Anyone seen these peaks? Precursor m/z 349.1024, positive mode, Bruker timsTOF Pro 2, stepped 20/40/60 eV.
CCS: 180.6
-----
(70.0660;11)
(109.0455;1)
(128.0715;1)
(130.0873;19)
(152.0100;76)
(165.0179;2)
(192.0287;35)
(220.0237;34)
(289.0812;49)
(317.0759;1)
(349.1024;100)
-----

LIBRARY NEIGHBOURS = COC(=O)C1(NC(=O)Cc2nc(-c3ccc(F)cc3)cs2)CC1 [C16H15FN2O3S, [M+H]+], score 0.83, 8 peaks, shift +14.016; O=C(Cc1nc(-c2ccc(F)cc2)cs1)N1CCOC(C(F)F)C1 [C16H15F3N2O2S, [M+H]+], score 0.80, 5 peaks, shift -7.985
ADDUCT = [M+H]+
FORMULA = C17H17FN2O3S
FRAGMENTS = 289.0812 C15H14FN2OS+; 220.0237 C11H7FNOS+; 192.0287 C10H7FNS+; 130.0873 C6H12NO2+; 70.0660 C4H8N+
SMILES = COC(=O)C1CCCN1C(=O)Cc1nc(-c2ccc(F)cc2)cs1
